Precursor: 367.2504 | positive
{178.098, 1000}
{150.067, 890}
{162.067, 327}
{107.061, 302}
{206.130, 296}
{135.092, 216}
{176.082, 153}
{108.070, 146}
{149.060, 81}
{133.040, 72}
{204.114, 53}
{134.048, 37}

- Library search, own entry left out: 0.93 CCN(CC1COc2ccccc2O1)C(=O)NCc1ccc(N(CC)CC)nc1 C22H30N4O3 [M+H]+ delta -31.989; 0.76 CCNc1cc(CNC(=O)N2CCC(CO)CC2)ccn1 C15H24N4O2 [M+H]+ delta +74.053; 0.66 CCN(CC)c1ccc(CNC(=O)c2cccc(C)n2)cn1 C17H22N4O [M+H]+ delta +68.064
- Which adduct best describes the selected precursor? [M+H]+
- Formulas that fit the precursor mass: C22H30N4O (+3.2 ppm), C11H30N10O4 (-5.5 ppm), C17H30F4N4 (+6.7 ppm), C20H40Cl2O (-6.8 ppm), C21H34O5 (+6.8 ppm); 27 CHNOPSFCl formulas within 10 ppm
- Which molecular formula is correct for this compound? C22H30N4O
- SMILES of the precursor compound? CCN(CC)c1ccc(CNC(=O)N2CCCC2Cc2ccccc2)cn1
- Which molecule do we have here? 2-benzyl-N-{[6-(diethylamino)pyridin-3-yl]methyl}pyrrolidine-1-carboxamide
- Instrument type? Bruker timsTOF Pro 2
- Energy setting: 60 eV
- CCS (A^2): 190.5
